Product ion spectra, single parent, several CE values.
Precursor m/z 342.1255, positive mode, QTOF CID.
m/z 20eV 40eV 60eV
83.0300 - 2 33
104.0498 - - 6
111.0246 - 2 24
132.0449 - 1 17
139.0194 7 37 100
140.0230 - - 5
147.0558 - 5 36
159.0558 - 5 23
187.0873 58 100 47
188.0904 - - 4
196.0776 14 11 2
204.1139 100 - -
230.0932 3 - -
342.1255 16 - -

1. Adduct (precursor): [M+H]+
2. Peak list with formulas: 196.0776 C10H11FNO2+, 159.0558 C9H7N2O+, 147.0558 C8H7N2O+, 139.0194 C7H4FO2+, 132.0449 C8H6NO+, 111.0246 C6H4FO+, 83.0300 C5H4F+
3. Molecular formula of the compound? C18H16FN3O3
4. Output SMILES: CC(Cn1ncc2ccccc2c1=O)NC(=O)c1ccc(F)cc1O
